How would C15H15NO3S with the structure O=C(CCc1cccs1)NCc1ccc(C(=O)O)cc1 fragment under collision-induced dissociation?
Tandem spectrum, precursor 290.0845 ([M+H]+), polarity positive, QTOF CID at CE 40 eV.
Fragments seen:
strong (>30%): 135.045 [C8H7O2+] 107.050 [C7H7O+] 97.011 [C5H5S+]
medium (5-30%): 77.039 [C6H5+]
weak (<5%): 134.060 [C8H8NO+] 111.027 [C6H7S+] 89.039 [C7H5+] 79.055 [C6H7+]
